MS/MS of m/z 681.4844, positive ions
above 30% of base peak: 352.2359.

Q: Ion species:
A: [2M+Na]+
Q: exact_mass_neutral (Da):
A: 329.2467
Q: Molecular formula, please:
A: C20H31N3O
Q: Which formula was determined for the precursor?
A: C40H62N6NaO2+
Q: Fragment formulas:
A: 352.2359 C20H31N3NaO+
Q: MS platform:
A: Bruker timsTOF Pro 2
Q: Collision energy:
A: stepped 20/40/60 eV
Q: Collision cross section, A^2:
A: 267.8
